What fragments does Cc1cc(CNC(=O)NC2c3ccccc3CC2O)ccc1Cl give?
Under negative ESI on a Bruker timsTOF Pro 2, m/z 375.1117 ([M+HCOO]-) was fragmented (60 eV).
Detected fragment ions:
minor, below 5% at m/z 77.0394,116.0524,118.0669,144.0465.
moderate, 5-30% at m/z 125.0155,128.0503,148.0762.
major, above 30% of base peak at m/z 130.0659.
